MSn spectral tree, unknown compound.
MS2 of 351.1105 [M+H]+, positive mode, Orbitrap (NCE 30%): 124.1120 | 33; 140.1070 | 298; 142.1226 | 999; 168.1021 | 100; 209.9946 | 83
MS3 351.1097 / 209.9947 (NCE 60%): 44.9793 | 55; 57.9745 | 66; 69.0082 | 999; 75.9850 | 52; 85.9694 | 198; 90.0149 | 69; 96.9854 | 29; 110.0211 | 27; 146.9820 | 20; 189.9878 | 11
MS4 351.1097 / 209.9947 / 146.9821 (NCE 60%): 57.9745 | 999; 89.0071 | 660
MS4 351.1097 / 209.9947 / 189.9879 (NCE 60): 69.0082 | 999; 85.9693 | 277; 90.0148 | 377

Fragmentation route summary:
C13H18F3N4O2S+, minus C8H15NO gives C5H3F3N3OS+, minus CH2FNO gives C4HF2N2S+
C13H18F3N4O2S+, minus C8H15NO gives C5H3F3N3OS+, minus FH gives C5H2F2N3OS+
Formula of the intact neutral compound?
C13H17F3N4O2S
Connectivity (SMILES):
n1nc(CC(F)(F)F)sc1NC(=O)N1CCCC1C1CCCO1
